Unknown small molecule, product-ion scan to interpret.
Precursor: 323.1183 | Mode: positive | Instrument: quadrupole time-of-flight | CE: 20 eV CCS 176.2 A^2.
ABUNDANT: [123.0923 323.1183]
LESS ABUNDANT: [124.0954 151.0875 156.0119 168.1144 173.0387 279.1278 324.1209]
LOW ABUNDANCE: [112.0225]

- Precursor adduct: [M+H]+
- Neutral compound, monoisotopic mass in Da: 322.1100
- What's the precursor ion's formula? C14H19N4O3S+
- What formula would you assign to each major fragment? 156.0119 C6H6NO2S+, 151.0875 C8H11N2O+, 123.0923 C7H11N2+
- State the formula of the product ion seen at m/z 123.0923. C7H11N2+
- Neutral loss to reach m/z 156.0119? C8H13N3O
- Provide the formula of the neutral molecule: C14H18N4O3S
- Rings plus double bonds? 8
- Does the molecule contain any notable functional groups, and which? carboxylic acid, amide, pyrazole, thiazole
- Best-matching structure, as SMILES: Cc1nn(C)c(C)c1CC(=O)NC(C)c1ncc(C(=O)O)s1
- Proper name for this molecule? 2-{1-[2-(1,3,5-trimethyl-1H-pyrazol-4-yl)acetamido]ethyl}-1,3-thiazole-5-carboxylic acid
